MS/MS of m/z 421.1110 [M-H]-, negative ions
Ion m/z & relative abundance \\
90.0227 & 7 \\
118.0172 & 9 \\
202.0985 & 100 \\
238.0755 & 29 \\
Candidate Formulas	C19H23ClN4O3S (+0.8 ppm), C22H19ClF4N2 (+2.3 ppm), C10H28ClN8O2PS2 (-4.7 ppm); 237 CHNOPSFCl formulas within 10 ppm
Formula	C19H23ClN4O3S
Precursor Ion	C19H22ClN4O3S-
Fragments	238.0755 C11H13ClN3O-, 202.0985 C11H12N3O-, 90.0227 C5H2N2-
Name	N-[4-({[3-chloro-5-(piperidine-1-carbonyl)pyridin-2-yl]amino}methyl)phenyl]methanesulfonamide
Smiles	CS(=O)(=O)Nc1ccc(CNc2ncc(C(=O)N3CCCCC3)cc2Cl)cc1
Instrument	Bruker timsTOF Pro 2
Collision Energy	60 eV
Ccs	203.3
